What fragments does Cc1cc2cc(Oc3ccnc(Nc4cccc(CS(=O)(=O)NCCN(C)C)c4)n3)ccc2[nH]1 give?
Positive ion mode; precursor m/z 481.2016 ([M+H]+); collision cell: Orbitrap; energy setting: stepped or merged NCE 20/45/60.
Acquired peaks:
- Mid, 5-30%: 481.2016 [C24H29N6O3S+] 235.1231 171.0553 [C10H7N2O+] 160.0756 72.0806 [C4H10N+] 70.0287
- High, 30-100%: 329.1398 [C20H17N4O+] 260.1183
